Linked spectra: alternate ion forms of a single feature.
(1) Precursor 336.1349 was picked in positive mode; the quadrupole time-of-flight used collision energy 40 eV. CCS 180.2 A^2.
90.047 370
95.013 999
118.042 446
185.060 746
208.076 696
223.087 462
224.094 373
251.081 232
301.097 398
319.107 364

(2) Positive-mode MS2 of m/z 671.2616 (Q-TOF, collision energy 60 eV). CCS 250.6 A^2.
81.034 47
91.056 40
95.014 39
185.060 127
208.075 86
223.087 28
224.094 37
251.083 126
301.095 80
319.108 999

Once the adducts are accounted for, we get 335.1276 from 336.1349 as [M+H]+; 335.1272 from 671.2616 as [2M+H]+.
{"formula": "C19H17N3O3", "fragments": "from the [M+H]+ precursor, 301.097 C19H13N2O2+, 224.094 C14H12N2O+, 223.087 C14H11N2O+, 208.076 C14H10NO+, 95.013 C5H3O2+", "smiles": "c1ccc(C(=O)Nc2ccc(NC(=O)c3ccco3)cc2)cc1CN"}
